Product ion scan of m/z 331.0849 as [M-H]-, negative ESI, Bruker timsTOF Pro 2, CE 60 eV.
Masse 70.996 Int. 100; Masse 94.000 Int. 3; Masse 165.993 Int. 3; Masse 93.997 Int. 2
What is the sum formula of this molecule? C13H15F3N4OS. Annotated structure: FC(F)(F)c1nc(C)c(C(=O)NCc2ccn(C(C)C)n2)s1.
